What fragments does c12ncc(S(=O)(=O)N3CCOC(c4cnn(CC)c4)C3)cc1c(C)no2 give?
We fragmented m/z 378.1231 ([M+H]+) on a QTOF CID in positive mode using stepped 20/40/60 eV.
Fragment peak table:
INTENSE: [378.124 [C16H20N5O4S+] / 181.122]
MODERATE: [150.103 [C8H12N3+] / 97.077 [C5H9N2+] / 123.092 [C7H11N2+] / 125.071 [C6H9N2O+] / 133.040 [C7H5N2O+] / 178.098 [C9H12N3O+] / 151.051 / 180.114 [C9H14N3O+]]
FAINT: [282.055 [C11H12N3O4S+] / 109.077 [C6H9N2+]]
Ion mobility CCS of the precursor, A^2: 190.4
